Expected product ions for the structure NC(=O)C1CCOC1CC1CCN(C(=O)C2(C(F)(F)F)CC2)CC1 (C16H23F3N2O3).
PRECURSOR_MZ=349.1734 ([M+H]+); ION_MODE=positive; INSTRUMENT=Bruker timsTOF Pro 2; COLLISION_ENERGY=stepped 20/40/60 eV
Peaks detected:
349.1740(100) = C16H24F3N2O3+,332.1471(53) = C16H21F3NO3+,331.1638(5) = C16H22F3N2O2+,312.1404(7) = C16H20F2NO3+,218.0789(6) = C10H11F3NO+,161.0967(5),137.0217(46) = C5H4F3O+,109.0270(16) = C4H4F3+,105.0705(5),93.0705(9),91.0549(6),89.0203(12) = C4H3F2+,79.0545(4) = C6H7+,69.0338(5) = C4H5O+
CCS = 168.7
